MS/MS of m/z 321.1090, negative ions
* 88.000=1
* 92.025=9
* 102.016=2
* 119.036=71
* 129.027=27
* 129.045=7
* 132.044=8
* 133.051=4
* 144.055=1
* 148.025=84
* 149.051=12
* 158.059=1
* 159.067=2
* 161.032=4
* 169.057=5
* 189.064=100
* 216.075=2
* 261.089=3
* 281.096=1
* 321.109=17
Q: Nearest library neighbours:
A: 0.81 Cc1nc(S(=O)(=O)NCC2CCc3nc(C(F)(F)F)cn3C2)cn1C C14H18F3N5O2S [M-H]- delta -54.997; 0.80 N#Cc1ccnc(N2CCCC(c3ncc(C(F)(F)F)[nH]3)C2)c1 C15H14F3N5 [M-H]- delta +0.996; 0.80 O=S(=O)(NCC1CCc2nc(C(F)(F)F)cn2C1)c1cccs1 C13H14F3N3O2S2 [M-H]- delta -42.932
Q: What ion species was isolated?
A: [M-H]-
Q: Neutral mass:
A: 322.1154
Q: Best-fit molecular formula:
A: C14H13F3N6
Q: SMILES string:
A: N#Cc1cnc(NCC2CCc3nc(C(F)(F)F)cn3C2)cn1
Q: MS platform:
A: Bruker timsTOF Pro 2
Q: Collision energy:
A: 40 eV
Q: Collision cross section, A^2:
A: 174.4
